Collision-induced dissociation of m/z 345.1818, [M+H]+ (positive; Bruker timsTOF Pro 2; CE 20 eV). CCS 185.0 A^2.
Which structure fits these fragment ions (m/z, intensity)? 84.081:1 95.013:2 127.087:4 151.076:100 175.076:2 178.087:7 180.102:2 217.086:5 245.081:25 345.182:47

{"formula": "C19H24N2O4", "name": "N-[(3,5-dimethoxyphenyl)methyl]-1-(furan-3-carbonyl)piperidin-4-amine", "smiles": "COc1cc(CNC2CCN(C(=O)c3ccoc3)CC2)cc(OC)c1"}
